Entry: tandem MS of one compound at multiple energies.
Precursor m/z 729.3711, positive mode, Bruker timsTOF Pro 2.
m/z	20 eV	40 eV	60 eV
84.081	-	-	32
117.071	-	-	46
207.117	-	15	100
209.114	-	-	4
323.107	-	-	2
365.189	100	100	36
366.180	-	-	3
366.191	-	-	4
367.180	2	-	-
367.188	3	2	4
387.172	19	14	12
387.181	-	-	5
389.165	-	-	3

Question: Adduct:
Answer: [2M+H]+
Question: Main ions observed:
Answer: 365.189 C19H29N2O3S+, 117.071 C9H9+, 84.081 C5H10N+
Question: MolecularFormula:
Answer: C19H28N2O3S
Question: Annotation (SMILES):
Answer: N1(C(=O)CC2CCc3ccccc32)CCC(NS(=O)(=O)CCC)CC1
